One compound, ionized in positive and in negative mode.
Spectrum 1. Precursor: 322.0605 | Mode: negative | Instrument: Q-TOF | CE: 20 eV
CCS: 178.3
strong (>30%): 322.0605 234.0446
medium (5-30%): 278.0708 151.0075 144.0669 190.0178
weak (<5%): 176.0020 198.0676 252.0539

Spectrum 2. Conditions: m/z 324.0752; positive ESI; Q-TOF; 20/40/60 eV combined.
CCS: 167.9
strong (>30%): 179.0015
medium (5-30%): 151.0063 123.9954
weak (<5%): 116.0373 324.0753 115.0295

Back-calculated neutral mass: 323.0678 from 322.0605 as [M-H]-; 323.0679 from 324.0752 as [M+H]+.
Neutral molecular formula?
C14H14ClN3O4
Exercise: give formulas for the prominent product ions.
from the [M-H]- precursor, 278.0708 C13H13ClN3O2-, 234.0446 C11H9ClN3O-, 190.0178 C9H5ClN3-, 151.0075 C7H4ClN2-, 144.0669 C6H10NO3-
Best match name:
rac-(2R,6R)-4-{4-chloropyrazolo[1,5-a]pyridine-3-carbonyl}-6-methylmorpholine-2-carboxylic acid
Canonical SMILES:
CC1CN(C(=O)c2cnn3cccc(Cl)c23)CC(C(=O)O)O1
